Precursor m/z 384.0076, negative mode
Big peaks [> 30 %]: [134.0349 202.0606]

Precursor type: [M+Cl]-. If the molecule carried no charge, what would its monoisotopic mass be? 349.0385. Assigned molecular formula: C16H13Cl2N3O2. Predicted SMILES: O=C(Nc1ccnc(NC(=O)C2CC2)c1)c1c(Cl)cccc1Cl. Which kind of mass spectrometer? Orbitrap ID-X. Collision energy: 60% (normalized).
